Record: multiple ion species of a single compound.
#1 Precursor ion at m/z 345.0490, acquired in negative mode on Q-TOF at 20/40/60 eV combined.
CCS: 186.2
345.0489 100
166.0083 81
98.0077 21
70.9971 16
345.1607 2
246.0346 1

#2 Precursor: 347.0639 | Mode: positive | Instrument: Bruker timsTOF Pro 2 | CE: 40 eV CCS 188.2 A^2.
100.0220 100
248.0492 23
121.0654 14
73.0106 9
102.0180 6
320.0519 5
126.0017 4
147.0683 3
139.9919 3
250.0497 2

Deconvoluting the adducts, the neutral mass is 346.0563 from 345.0490 as [M-H]-, 346.0566 from 347.0639 as [M+H]+.
FORMULA	C15H14N4O2S2
FRAGMENTS	from the [M-H]- precursor, 98.0077 C4H4NS-
SMILES	COc1cccc(Cc2nnc(NC(=O)c3scnc3C)s2)c1
